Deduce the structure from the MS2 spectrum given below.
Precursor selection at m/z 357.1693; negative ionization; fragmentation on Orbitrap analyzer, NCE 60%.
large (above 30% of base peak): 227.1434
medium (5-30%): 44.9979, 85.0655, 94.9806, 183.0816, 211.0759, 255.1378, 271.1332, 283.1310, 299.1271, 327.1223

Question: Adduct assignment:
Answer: [M-H]-
Question: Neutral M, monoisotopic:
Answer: 358.1780
Question: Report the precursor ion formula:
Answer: C21H25O5-
Question: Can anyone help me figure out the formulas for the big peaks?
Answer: 327.1223 C19H19O5-; 299.1271 C18H19O4-
Question: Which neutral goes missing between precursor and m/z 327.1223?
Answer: C2H6
Question: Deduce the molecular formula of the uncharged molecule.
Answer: C21H26O5
Question: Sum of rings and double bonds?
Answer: 9
Question: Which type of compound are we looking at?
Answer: Phenylpropanoids and polyketides > Diarylheptanoids > Cyclic diarylheptanoids
Question: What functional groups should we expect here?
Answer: phenol; alcohol; methoxy; benzene ring
Question: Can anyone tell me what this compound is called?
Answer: Myricanol
Question: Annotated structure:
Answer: COc1c2cc(c(O)c1OC)CCCCC(O)CCc1ccc(O)c-2c1
Question: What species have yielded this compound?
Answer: Morella rubra, Nageia nagi, Myrica nagi, among others
